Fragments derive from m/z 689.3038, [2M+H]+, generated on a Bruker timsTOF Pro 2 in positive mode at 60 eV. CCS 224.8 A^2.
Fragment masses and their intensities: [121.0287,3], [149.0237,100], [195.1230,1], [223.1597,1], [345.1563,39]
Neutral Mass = 344.1485
Formula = C17H20N4O4
Fragments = 345.1563 C17H21N4O4+; 149.0237 C8H5O3+
Smiles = C(=O)(O)c1ccc(C(=O)N2CCC(c3n[nH]c(=O)n3CC)CC2)cc1
